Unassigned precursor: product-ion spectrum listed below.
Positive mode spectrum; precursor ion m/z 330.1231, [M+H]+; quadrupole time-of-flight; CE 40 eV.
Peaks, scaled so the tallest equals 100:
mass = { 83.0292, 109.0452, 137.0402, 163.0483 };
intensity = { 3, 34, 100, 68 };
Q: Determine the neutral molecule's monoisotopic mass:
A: 329.1151
Q: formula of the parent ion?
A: C15H16F4N3O+
Q: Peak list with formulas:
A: 163.0483 C6H6F3N2+; 137.0402 C8H6FO+; 109.0452 C7H6F+
Q: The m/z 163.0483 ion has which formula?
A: C6H6F3N2+
Q: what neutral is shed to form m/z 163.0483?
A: C9H10FNO
Q: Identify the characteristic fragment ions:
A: 109.0452 = fluorobenzyl
Q: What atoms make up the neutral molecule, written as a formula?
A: C15H15F4N3O
Q: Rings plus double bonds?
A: 8
Q: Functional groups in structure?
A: amide; benzene ring; imidazole; trifluoromethyl; aryl fluoride
Q: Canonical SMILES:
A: C(=O)(c1ccc(C)c(F)c1)N(C)Cc1nccn1CC(F)(F)F
Q: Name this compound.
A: 3-fluoro-N,4-dimethyl-N-{[1-(2,2,2-trifluoroethyl)-1H-imidazol-2-yl]methyl}benzamide
